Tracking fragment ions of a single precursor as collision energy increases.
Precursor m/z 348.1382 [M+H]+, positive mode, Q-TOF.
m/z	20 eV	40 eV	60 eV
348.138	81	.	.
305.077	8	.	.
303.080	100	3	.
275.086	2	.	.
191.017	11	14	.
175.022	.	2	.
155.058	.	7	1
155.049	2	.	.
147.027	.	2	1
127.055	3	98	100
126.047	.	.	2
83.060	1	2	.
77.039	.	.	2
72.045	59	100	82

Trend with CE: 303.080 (C15H15N2O3S+) dominant early, 127.055 (C10H7+) dominant late.
Question: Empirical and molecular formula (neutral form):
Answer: C17H21N3O3S
Question: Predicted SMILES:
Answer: CN(C)C(=O)N1CCN(S(=O)(=O)c2ccc3ccccc3c2)CC1
Question: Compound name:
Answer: N,N-dimethyl-4-(naphthalene-2-sulfonyl)piperazine-1-carboxamide
